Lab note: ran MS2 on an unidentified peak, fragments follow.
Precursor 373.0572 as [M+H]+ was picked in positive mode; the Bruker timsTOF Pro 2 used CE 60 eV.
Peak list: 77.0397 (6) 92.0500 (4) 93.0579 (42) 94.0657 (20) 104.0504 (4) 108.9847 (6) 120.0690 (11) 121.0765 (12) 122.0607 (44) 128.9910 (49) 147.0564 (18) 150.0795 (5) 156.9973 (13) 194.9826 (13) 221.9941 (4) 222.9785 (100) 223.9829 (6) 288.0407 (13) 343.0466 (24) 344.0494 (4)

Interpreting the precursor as [M+H]+ gives M = 373.0572 - 1.0073, i.e. 372.0499 Da.
Within 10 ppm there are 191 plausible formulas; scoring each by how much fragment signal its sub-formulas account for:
C11H10ClFN8O4 +0.4 ppm, 99%
C10H10FN8O5P +0.9 ppm, 99%
C14H11F3N4O3S -1.3 ppm, 99%
C17H10F2N4O2S +1.8 ppm, 99%
C16H12ClF3N2O3 +2.9 ppm, 99%
Fragment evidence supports C16H12ClF3N2O3 and C11H10ClFN8O4 equally; accepted formula C16H12ClF3N2O3 at +2.9 ppm with RDBE 10.
Fragment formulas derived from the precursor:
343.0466 C15H11ClF3N2O2+, loss of formaldehyde (CH2O)
222.9785 C8H3ClF3O2+, loss of C8H10N2O
194.9826 C7H3ClF3O+, loss of C9H10N2O2
121.0765 C7H9N2+, loss of C9H4ClF3O3
94.0657 C6H8N+, loss of C10H5ClF3NO3
93.0579 C6H7N+, loss of C10H6ClF3NO3
92.0500 C6H6N+, loss of C10H7ClF3NO3
Fragment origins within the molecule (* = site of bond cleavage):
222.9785 *C(=O)c1ccc(OC(F)(F)F)c(Cl)c1
194.9826 *c1ccc(OC(F)(F)F)c(Cl)c1
Answer: C16H12ClF3N2O3, O=C(Nc1cnc2c(c1)COCC2)c1ccc(OC(F)(F)F)c(Cl)c1
